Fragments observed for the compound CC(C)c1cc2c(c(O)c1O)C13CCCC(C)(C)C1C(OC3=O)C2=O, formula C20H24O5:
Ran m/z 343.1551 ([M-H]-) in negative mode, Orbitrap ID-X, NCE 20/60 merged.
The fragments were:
343.1524 = 100% "C20H23O5-"; 299.1636 = 27% "C19H23O3-"; 243.1016 = 25% "C15H15O3-"; 216.0783 = 13% "C13H12O3-"; 256.1094 = 7% "C16H16O3-"
242.0939 = 5% "C15H14O3-"; 228.0784 = 5% "C14H12O3-"; 283.1325 = 5% "C18H19O3-"; 227.0705 = 4% "C14H11O3-"; 284.1404 = 3% "C18H20O3-"
230.0938 = 3% "C14H14O3-"; 213.0551 = 2% "C13H9O3-"
